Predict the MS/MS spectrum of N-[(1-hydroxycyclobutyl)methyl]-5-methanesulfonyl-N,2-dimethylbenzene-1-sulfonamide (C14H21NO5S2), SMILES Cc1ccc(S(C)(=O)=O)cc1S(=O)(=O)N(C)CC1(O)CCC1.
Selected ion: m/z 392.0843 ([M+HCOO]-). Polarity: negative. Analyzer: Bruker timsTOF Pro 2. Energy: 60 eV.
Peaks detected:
BEGIN PEAKS
peak 63.9616 10 O2S-,
peak 78.9852 100 CH3O2S-,
peak 93.9965 7 CH4NO2S-,
peak 106.0416 18,
peak 119.0731 36,
peak 169.0320 48 C8H9O2S-,
peak 170.0054 5,
peak 182.0262 7,
peak 183.0350 48,
peak 185.0273 16,
peak 198.0592 16 C9H12NO2S-,
peak 262.0205 19 C9H12NO4S2-
END PEAKS
